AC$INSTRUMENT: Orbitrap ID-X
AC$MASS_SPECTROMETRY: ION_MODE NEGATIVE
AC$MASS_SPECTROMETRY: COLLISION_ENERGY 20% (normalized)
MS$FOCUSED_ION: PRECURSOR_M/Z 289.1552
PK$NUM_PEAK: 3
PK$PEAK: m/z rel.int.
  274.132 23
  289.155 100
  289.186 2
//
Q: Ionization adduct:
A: [M-H]-
Q: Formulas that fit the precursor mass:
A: C11H23ClN6O (+1.0 ppm), C14H24F2N2S (-1.2 ppm), C10H23N6O2P (+1.6 ppm), C16H22N2O3 (-2.0 ppm), C9H19FN8O2 (+3.4 ppm); 8 CHNOPSFCl formulas within 5 ppm
Q: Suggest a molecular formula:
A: C16H22N2O3
Q: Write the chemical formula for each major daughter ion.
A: 274.132 C15H18N2O3-
Q: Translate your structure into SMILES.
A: COc1c[nH]c(C(=O)NC2CC2C2CCCCC2)cc1=O
